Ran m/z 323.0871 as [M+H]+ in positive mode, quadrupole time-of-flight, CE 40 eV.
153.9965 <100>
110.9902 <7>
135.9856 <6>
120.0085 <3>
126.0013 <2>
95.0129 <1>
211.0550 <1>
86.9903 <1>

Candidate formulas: C7H17ClF2N6O2S (+2.5 ppm), C15H15FN2O3S (+3.4 ppm), C20H15FOS (-9.1 ppm); 86 CHNOPSFCl formulas within 10 ppm
Which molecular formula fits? C15H15FN2O3S
What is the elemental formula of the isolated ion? C15H16FN2O3S+
Main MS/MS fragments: 135.9856 C6H2NOS+; 110.9902 C5H3OS+
Translate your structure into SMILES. CC(CNC(=O)c1cc(C(N)=O)cs1)Oc1ccc(F)cc1
